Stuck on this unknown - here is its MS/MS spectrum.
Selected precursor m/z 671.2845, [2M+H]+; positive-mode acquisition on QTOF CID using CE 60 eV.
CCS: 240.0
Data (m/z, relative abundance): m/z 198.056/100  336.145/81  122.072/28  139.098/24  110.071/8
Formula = C18H17N5O2
Smiles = O=C(NCc1nnc2n1CCC2)c1cccnc1Oc1ccccc1
